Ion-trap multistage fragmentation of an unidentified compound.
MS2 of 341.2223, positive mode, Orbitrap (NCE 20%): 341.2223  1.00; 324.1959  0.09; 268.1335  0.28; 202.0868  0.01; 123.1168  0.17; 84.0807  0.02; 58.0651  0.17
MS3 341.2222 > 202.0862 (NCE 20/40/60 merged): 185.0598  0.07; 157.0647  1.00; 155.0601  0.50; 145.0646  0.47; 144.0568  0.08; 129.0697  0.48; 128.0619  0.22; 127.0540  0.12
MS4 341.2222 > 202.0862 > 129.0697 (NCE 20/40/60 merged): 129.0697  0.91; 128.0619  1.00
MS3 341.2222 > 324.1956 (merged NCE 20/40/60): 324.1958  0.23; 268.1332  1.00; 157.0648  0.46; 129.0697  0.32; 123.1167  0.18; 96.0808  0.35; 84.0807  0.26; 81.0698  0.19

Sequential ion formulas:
C21H29N2O2+ -(C9H17N)-> C12H12NO2+ -(C2H3NO2)-> C10H9+
C21H29N2O2+ -(H3N)-> C21H26NO2+
1. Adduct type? [M+H]+
2. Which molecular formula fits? C21H28N2O2
3. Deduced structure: CC1(C)CC(NC(=O)COc2ccc3ccccc3c2)CC(C)(C)N1
